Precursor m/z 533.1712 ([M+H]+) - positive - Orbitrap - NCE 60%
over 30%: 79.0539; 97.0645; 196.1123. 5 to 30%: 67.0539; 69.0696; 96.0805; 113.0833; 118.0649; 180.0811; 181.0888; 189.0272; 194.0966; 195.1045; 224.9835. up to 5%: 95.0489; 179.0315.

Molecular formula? C27H27F3N2O4S
Proper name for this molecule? SMAP-2
What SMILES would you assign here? O=S(=O)(NC1CCCC(N2c3ccccc3CCc3ccccc32)C1O)c1ccc(OC(F)(F)F)cc1
